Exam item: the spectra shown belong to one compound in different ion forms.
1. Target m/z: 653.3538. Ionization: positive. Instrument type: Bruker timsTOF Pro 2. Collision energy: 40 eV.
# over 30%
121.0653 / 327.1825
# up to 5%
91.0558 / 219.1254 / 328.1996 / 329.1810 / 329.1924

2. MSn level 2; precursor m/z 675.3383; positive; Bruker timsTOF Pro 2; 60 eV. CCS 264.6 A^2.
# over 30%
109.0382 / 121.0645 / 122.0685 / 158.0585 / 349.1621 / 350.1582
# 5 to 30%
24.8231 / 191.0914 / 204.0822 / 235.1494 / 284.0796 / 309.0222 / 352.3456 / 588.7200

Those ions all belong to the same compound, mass 326.1733 from 653.3538 as [2M+H]+, 326.1745 from 675.3383 as [2M+Na]+.
Candidate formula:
C18H22N4O2
Annotate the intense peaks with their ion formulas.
from the [2M+H]+ precursor, 327.1825 C18H23N4O2+, 219.1254 C11H15N4O+, 121.0653 C8H9O+, 91.0558 C7H7+
Structural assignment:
COc1ccccc1CN(C)C(=O)c1ccc(N2CCCC2)nn1
